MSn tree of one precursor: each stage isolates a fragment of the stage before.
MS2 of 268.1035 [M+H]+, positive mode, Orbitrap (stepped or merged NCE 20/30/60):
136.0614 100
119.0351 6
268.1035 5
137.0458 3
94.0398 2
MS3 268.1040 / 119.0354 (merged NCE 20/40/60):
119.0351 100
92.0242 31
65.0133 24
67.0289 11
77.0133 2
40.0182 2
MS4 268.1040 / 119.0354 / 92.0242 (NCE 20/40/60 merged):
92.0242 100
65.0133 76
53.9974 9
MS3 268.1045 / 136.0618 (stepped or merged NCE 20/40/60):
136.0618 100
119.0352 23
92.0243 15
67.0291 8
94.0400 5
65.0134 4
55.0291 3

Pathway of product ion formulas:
C10H14N5O4+, minus C5H11NO4 gives C5H3N4+, minus CHN gives C4H2N3+
C10H14N5O4+, minus C5H8O4 gives C5H6N5+
Question: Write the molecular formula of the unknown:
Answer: C10H13N5O4
Question: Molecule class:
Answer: Nucleosides, nucleotides, and analogues > Purine nucleosides
Question: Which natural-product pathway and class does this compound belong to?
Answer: Carbohydrates; Nucleosides; Purine nucleos(t)ides
Question: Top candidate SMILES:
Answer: Nc1ncnc2c1ncn2C1OC(CO)C(O)C1O
Question: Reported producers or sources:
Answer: Crocus sativus, Ophiocordyceps sinensis and others
